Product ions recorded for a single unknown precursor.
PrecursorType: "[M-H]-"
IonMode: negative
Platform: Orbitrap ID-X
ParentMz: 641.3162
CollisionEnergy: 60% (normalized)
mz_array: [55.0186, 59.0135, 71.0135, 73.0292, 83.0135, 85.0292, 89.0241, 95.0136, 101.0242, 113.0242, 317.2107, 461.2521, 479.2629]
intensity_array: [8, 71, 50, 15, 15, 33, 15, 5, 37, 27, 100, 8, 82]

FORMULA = C32H50O13
SMILES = OC1C(O)C(CO)OC(OC2C(OC34CCC5C(CCC6C(C)(C(=O)O)CCCC56C)(CC3=C)C4)OC(CO)C(O)C2O)C1O
NAME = Steviolbioside
